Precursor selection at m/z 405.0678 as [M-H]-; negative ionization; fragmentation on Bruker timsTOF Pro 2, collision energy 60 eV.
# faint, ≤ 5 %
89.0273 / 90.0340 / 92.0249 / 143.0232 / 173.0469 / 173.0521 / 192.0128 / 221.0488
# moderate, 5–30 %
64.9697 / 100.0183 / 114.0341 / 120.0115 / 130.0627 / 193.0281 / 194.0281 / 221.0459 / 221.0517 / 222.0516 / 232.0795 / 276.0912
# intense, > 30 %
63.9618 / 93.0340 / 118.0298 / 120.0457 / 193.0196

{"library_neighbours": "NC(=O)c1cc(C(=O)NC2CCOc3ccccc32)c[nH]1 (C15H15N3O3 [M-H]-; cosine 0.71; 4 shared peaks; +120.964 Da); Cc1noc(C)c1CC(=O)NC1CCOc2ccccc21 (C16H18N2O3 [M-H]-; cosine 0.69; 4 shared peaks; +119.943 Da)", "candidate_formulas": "C11H23ClN4O6S2 (+0.8 ppm), C19H19ClN2O4S (-0.8 ppm), C33H10 (-7.8 ppm); 240 CHNOPSFCl formulas within 10 ppm", "formula": "C19H19ClN2O4S", "fragments": "120.0457 C7H6NO-, 118.0298 C7H4NO-, 114.0341 C8H4N-, 93.0340 C6H5O-, 63.9618 O2S-", "smiles": "O=C(NC1CCOc2ccccc21)c1ccc(Cl)c(S(=O)(=O)NC2CC2)c1"}
